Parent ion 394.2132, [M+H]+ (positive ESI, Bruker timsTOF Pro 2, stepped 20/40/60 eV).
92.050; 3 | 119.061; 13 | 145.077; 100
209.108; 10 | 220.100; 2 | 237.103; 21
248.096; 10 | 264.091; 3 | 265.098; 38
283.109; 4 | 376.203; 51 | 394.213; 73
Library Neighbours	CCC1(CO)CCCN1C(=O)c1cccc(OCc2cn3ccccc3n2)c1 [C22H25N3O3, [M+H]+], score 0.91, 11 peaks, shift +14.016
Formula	C23H27N3O3
Precursor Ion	C23H28N3O3+
Smiles	Cc1ccc2nc(COc3cccc(C(=O)N4CCCC4C(C)(C)O)c3)cn2c1
